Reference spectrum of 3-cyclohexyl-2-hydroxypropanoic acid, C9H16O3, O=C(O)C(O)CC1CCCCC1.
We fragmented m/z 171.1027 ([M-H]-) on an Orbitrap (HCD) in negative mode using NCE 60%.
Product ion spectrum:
x <- c(43.018, 44.998, 69.034, 72.993, 95.050, 123.081, 125.097)
intensity <- c(3, 3, 7, 3, 4, 20, 100)
annotation <- c("C2H3O-", "CHO2-", "C4H5O-", "C2HO3-", "C6H7O-", "C8H11O-", "C8H13O-")
